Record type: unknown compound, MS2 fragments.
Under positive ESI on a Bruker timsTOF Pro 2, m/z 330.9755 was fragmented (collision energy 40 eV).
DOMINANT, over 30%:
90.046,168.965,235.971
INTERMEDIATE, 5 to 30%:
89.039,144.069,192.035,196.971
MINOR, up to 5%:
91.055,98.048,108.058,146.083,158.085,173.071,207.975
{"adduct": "[M+H]+", "neutral_mass": "329.9674", "precursor_ion": "C11H12BrN2O3S+", "formula": "C11H11BrN2O3S", "groups": "aniline nitrogen; sulfonamide; benzene ring; aryl bromide", "name": "2-bromo-5-methyl-N-(5-methyl-1,2-oxazol-3-yl)benzene-1-sulfonamide", "smiles": "c1(Br)ccc(C)cc1S(=O)(=O)Nc1cc(C)on1"}
